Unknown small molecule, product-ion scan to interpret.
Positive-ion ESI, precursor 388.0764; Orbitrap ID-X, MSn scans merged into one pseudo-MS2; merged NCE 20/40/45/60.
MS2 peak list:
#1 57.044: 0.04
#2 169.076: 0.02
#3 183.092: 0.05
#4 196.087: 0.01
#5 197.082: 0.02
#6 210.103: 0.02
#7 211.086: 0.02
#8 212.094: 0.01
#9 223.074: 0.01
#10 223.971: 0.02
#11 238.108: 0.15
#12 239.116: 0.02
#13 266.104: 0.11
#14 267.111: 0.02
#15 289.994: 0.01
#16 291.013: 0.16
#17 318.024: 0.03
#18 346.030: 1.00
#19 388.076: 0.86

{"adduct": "[M+H]+", "formula": "C17H18BrN5O", "smiles": "Cc1nc(-c2cn3c(n2)-c2ccc(Br)cc2OCC3)n(C(C)C)n1"}
